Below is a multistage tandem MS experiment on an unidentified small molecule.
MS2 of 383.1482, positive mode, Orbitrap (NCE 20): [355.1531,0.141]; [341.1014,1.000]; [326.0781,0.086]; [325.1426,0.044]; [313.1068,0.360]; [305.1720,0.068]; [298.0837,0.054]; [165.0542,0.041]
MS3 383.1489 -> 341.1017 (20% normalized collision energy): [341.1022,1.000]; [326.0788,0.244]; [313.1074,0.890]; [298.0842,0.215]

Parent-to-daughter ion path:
C22H23O6+ -(C3H6)-> C19H17O6+
Which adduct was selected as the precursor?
[M+H-H2O]+
Provide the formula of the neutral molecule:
C22H24O7
Structure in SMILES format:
COC1=C(OC)C(=O)C23C(=C1)CC(C)C2(C)C(O)c1cc2c(c(OC)c13)OCO2
Name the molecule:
Heteroclitin G
Primary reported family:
Schisandraceae
